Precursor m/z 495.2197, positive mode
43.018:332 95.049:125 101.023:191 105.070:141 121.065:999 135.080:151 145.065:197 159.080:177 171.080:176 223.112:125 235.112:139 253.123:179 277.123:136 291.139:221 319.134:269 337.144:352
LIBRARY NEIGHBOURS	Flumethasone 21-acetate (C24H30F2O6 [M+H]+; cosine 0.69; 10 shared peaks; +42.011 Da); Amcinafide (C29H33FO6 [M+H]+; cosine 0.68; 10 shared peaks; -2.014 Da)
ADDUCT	[M+H]+
NEUTRAL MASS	494.2116
FORMULA	C26H32F2O7
CLASS	Lipids and lipid-like molecules > Steroids and steroid derivatives > Pregnane steroids
GROUPS	ester, ketone, alcohol, steroid-type tetracycle
NAME	fluocinonide
SMILES	C1C(F)C2=CC(=O)C=CC2(C)C2(F)C(O)CC3(C)C(CC4OC(C)(C)OC43C(=O)COC(C)=O)C12
INSTRUMENT	Orbitrap ID-X
COLLISION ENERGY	merged NCE 15/20/60
